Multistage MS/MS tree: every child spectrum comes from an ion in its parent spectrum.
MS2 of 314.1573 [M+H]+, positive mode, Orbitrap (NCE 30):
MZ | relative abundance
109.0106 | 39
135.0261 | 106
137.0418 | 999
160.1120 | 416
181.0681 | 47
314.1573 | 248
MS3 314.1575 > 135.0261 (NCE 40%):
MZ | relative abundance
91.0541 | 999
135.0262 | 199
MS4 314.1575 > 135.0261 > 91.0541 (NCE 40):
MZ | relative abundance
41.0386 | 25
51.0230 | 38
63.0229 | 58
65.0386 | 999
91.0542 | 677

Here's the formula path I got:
C19H24NOS+ -(C11H17NO)-> C8H7S+ -(CS)-> C7H7+
1. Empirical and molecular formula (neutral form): C19H23NOS
2. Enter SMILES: c1cccc2c1CN(CCOCCSc1ccccc1)CC2
